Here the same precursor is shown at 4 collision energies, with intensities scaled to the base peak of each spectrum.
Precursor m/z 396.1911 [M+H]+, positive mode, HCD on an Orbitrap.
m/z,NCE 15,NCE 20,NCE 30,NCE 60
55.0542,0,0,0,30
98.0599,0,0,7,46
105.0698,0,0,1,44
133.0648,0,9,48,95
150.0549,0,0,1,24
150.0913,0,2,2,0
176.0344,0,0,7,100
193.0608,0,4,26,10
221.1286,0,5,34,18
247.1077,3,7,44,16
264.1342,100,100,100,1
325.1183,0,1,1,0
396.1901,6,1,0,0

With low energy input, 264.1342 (C13H18N3O3+) is the prominent product ion; with high energy input, 176.0344 (C9H6NO3+) is.
MS2 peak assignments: 264.1342 C13H18N3O3+, 247.1077 C13H15N2O3+, 221.1286 C12H17N2O2+, 193.0608 C9H9N2O3+, 176.0344 C9H6NO3+, 150.0549 C8H8NO2+, 133.0648 C9H9O+, 105.0698 C8H9+. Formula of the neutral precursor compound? C22H25N3O4. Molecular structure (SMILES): COc1ccc(C(=O)N2CCCC2)cc1NC(=O)NC1c2ccccc2CC1O.
